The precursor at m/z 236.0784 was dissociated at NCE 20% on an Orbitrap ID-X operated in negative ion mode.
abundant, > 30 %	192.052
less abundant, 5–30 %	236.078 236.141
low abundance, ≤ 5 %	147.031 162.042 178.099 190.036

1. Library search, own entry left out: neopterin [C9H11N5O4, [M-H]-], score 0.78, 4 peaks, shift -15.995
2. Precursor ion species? [M-H]-
3. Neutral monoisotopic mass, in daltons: 237.0862
4. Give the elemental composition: C9H11N5O3
5. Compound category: Pterins and derivatives
6. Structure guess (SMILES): CC(O)C(O)c1cnc2[nH]c(N)nc(=O)c2n1
